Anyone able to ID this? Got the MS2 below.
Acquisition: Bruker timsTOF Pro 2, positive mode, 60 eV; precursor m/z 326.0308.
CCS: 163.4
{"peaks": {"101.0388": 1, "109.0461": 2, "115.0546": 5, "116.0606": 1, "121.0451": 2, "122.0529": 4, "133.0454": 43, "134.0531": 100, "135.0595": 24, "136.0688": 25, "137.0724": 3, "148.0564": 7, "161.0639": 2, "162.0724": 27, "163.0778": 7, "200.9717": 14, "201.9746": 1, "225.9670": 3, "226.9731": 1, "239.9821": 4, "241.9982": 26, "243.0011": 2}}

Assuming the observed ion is [M+H]+, M is 326.0308 - 1.0073 = 325.0235 Da.
Allowing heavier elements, C13H13BrFN3O fits at +2.8 ppm (RDBE 8).
Explaining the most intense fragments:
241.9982 C10H10BrFN+, loss of C3H4N2O
162.0724 C10H9FN+, loss of C3H5BrN2O
136.0688 C9H9F+, loss of C4H5BrN3O
134.0531 C9H7F+, loss of C4H7BrN3O
133.0454 C9H6F+, loss of C4H8BrN3O
Bond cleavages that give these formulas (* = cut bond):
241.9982 *CN1CCc2c(Br)ccc(F)c2C1
162.0724 *CN1CCc2c(*)ccc(F)c2C1
Identified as Cc1nnc(CN2CCc3c(Br)ccc(F)c3C2)o1 (molecular formula C13H13BrFN3O).
